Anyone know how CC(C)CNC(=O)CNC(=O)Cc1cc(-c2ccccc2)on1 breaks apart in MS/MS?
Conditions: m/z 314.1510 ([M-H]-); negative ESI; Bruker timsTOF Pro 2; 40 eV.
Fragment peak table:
mz,intensity
144.0457,100
119.0507,16
169.0768,12
158.0607,9
102.0357,9
200.0600,8
130.0428,8
131.0507,8
103.0554,7
215.0824,5
199.0507,5
155.0818,4
197.0705,3
145.0296,3
95.0255,3
160.0755,2
